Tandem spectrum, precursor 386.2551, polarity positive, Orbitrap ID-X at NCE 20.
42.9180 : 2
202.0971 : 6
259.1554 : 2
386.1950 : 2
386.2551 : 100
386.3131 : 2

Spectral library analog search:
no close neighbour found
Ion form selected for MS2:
[M]+
Candidate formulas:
C16H31FN8O2 (+0.6 ppm), C23H34N2O3 (-3.4 ppm), C19H38N4S2 (+4.8 ppm); 16 CHNOPSFCl formulas within 5 ppm
What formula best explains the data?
C23H34N2O3
rdbe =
8
Functional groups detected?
amide, methoxy, tertiary amine, benzene ring, piperidine
Give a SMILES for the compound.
COc1ccccc1C(CNC(=O)C1(C2CC2)CCOCC1)N1CCCCC1
